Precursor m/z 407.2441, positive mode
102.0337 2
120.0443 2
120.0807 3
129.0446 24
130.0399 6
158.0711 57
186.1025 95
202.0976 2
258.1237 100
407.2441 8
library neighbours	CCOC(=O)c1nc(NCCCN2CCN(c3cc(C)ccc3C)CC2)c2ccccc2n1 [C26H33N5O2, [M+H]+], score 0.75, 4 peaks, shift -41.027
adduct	[M+H]+
formula	C24H30N4O2
rdbe	12
smiles	CCCCN(CCCNc1nc(C(=O)OCC)nc2ccccc12)c1ccccc1
instrument	Orbitrap ID-X, MSn scans merged into one pseudo-MS2
collision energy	NCE 20/30/40/60 merged
